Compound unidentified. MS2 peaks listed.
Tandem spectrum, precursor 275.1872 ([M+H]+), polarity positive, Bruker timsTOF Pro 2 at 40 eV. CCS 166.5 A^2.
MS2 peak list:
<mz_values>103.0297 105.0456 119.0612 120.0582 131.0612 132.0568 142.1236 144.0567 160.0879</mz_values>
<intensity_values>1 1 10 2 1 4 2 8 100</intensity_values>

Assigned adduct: [M+H]+. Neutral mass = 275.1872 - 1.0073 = 274.1799 Da.
With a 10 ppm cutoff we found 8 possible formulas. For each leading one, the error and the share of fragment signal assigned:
C15H22N4O +2.1 ppm, 100%
C12H23FN4O2 -2.1 ppm, 100%
C13H27N2O2P -4.0 ppm, 91%
C14H27ClN2O -4.6 ppm, 89%
Equal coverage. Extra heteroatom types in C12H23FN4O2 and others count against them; C15H22N4O stands (+2.1 ppm, RDBE 7).
With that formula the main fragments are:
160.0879 C9H10N3+, loss of C6H13NO
144.0567 C8H6N3+, loss of C7H17NO
132.0568 C7H6N3+, loss of C8H17NO
119.0612 C7H7N2+, loss of C8H16N2O
Structural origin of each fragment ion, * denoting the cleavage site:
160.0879 *CCN(C)c1ccc(C#N)cn1
144.0567 *CN(C)c1ccc(C#N)cn1
132.0568 *N(C)c1ccc(C#N)cn1
119.0612 *CN(C)c1ccc(*)cn1
Confirmed: CN(CCN1CCOC(C)(C)C1)c1ccc(C#N)cn1 (C15H22N4O).
